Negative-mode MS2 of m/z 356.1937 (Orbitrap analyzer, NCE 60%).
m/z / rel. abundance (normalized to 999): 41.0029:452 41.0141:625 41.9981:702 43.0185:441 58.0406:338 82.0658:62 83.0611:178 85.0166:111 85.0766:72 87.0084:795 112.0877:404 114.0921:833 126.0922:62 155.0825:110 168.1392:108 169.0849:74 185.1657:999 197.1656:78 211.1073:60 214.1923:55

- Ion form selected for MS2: [M-H]-
- Assigned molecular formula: C15H27N5O5
- Proposed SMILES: CC(C)CC(NC(=O)C1OC1C(=O)O)C(=O)NCCCCN=C(N)N
- Proper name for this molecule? (2S,3S)-3-[[(2S)-1-(4-carbamimidamidobutylamino)-4-methyl-1-oxopentan-2-yl]carbamoyl]oxirane-2-carboxylic acid
